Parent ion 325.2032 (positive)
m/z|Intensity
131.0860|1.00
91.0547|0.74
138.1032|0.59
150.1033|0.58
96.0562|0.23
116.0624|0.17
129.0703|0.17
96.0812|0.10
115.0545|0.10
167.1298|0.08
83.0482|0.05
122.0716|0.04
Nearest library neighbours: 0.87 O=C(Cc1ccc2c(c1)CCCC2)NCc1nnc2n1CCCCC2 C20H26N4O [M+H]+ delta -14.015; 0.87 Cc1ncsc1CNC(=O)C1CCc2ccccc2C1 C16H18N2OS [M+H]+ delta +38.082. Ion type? [M+H]+. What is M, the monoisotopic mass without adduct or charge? 324.1950. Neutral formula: C19H24N4O. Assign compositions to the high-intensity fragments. 150.1033 C8H12N3+; 138.1032 C7H12N3+; 131.0860 C10H11+; 129.0703 C10H9+; 116.0624 C9H8+; 96.0812 C6H10N+; 96.0562 C4H6N3+; 91.0547 C7H7+. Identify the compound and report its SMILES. O=C(NCc1nnc2n1CCCCC2)C1CCCc2ccccc21. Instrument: Bruker timsTOF Pro 2. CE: 60 eV. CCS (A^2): 180.4.
